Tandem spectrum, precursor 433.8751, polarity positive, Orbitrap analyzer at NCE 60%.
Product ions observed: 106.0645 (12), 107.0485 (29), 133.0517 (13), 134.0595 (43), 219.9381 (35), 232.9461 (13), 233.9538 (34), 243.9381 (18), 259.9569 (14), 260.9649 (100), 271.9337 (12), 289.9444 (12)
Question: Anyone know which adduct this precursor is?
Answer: [M+H]+
Question: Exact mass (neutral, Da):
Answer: 432.8672
Question: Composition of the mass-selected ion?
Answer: C9H10I2NO3+
Question: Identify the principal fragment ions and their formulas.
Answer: 271.9337 C9H5IO2+; 260.9649 C8H8INO+; 259.9569 C8H7INO+; 243.9381 C8H5IO+; 233.9538 C7H7IO+; 232.9461 C7H6IO+; 219.9381 C6H5IO+; 133.0517 C8H7NO+
Question: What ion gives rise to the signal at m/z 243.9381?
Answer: C8H5IO+
Question: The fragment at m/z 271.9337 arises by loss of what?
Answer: H5INO
Question: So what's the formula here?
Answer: C9H9I2NO3
Question: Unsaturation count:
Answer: 5
Question: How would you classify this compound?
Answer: Carboxylic acids and derivatives
Question: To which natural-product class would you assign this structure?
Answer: Amino acids and Peptides / Small peptides / Aminoacids
Question: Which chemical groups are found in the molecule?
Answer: carboxylic acid, phenol, primary amine, benzene ring
Question: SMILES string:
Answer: c1c(CC(N)C(=O)O)cc(I)c(O)c1I
Question: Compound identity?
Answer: 3,5-Diiodo-L-tyrosine
Question: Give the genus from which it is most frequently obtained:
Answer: Homo
